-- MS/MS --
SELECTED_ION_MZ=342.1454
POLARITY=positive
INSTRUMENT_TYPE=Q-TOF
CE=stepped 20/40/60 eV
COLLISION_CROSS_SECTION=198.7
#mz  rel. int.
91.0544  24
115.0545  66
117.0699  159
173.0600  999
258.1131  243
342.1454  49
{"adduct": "[M+H]+", "formula": "C18H19N3O4", "groups": "amide, benzene ring, morpholine, furan", "smiles": "Cc1nnc(C2COCCN2C(=O)c2cc3cc(C)c(C)cc3o2)o1", "name": "4-(5,6-dimethyl-1-benzofuran-2-carbonyl)-3-(5-methyl-1,3,4-oxadiazol-2-yl)morpholine"}
